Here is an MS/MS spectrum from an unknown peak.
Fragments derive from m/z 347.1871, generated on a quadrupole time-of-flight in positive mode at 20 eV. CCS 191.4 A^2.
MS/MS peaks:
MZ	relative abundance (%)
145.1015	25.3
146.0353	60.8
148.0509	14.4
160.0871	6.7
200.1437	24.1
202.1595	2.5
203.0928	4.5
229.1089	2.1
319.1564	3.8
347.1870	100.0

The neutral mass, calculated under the [M+H]+ assumption, is 347.1871 - 1.0073 = 346.1798 Da.
A 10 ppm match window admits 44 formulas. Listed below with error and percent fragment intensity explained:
C21H22N4O +1.3 ppm, 100%
C18H23FN4O2 -2.0 ppm, 97%
C11H20F2N10O +2.5 ppm, 58%
C18H26N4OS -8.4 ppm, 97%
C15H26F4O4 +9.0 ppm, 42%
Assigned: C21H22N4O; ppm error +1.3; rings + double bonds 13.
Consistent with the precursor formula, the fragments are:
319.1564 C19H19N4O+, loss of ethylene (C2H4)
203.0928 C10H11N4O+, loss of C11H12
200.1437 C14H18N+, loss of C7H5N3O
148.0509 C7H6N3O+, loss of C14H17N
146.0353 C7H4N3O+, loss of C14H19N
145.1015 C11H13+, loss of C10H10N4O
Verdict: Cc1ccccc1C1CC(N(C(=O)c2cnc3[nH]ncc3c2)C2CC2)C1 (formula C21H22N4O).
The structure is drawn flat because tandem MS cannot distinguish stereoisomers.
